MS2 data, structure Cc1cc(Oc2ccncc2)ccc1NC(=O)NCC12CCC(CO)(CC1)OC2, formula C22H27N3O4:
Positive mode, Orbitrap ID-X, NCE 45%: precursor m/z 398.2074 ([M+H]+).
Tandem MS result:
```
[227.0818 100] C13H11N2O2+
[119.0853 10] C9H11+
[107.0852 5] C8H11+
[201.1023 4] C12H13N2O+
[91.0540 4] C7H7+
[93.0697 2] C7H9+
```
